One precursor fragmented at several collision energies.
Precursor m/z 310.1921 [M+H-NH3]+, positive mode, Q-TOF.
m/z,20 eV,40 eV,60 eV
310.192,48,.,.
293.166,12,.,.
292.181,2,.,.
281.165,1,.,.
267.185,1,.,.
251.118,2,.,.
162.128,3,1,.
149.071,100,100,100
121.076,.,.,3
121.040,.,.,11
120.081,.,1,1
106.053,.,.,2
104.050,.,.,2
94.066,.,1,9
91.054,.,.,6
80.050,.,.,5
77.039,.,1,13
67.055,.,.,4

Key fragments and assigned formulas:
293.166 C19H21N2O+, 149.071 C8H9N2O+, 121.040 C6H5N2O+, 77.039 C6H5+
What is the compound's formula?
C19H26N4O
Predicted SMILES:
C1CCc2c(C(=O)NCC(N)c3ccc(C(C)C)cc3)n[nH]c2C1
Record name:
N-{2-amino-2-[4-(propan-2-yl)phenyl]ethyl}-4,5,6,7-tetrahydro-1H-indazole-3-carboxamide
